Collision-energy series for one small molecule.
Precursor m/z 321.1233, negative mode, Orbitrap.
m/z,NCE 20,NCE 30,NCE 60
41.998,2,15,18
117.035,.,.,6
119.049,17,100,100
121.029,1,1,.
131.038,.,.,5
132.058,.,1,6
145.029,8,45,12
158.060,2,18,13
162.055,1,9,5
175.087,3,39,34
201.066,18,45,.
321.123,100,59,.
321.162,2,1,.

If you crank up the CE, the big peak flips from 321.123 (C19H17N2O3-) to 119.049 (C8H7O-).
ADDUCT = [M-H]-
FORMULA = C19H18N2O3
CLASS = Organoheterocyclic compounds > Indoles and derivatives
SMILES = O=C(C=Cc1ccc(O)cc1)NCCc1c[nH]c2ccc(O)cc12
NAME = N-(p-Coumaroyl) Serotonin
